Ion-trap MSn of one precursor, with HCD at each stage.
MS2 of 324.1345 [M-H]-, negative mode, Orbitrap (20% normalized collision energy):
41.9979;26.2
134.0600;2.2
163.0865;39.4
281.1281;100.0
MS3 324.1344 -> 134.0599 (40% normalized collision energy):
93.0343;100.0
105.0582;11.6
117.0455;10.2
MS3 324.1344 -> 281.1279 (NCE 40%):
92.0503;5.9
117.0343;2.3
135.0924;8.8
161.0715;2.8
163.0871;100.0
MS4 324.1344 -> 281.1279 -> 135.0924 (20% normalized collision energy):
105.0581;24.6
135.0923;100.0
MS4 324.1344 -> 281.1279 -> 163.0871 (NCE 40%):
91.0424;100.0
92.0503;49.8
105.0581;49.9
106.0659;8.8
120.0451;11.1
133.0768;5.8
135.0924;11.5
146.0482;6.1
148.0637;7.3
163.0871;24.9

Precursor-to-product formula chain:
C18H18N3O3- -(CHNO)-> C17H17N2O2- -(C9H6O2)-> C8H11N2-
C18H18N3O3- -(CHNO)-> C17H17N2O2- -(C8H6O)-> C9H11N2O-
FORMULA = C18H19N3O3
SMILES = CN(C)C(=O)c1cccc(NC(=O)NC2COc3ccccc32)c1
